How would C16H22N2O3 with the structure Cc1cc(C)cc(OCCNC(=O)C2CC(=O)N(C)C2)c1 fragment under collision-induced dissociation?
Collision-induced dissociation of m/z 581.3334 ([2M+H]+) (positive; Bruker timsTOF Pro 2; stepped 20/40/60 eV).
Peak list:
data = [(98.060, 2), (123.081, 3), (126.056, 41), (169.098, 52), (170.061, 3), (291.171, 100)]
